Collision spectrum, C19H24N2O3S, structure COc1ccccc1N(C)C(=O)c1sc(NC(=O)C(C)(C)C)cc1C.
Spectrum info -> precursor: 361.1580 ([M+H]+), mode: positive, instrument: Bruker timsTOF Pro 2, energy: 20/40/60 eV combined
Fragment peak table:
85.0109=0.047
120.0451=0.042 C7H6NO+
140.0171=0.159 C6H6NOS+
149.0478=0.185 C8H7NO2+
164.0715=0.143 C9H10NO2+
224.0750=1.000 C11H14NO2S+
226.0724=0.059
361.1588=0.401 C19H25N2O3S+
